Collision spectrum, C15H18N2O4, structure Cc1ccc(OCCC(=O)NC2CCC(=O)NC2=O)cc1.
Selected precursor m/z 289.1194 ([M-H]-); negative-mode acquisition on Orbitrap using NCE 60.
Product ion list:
over 30%: 107.050
5 to 30%: 41.998 70.029 82.029
up to 5%: 106.042 123.045 127.051
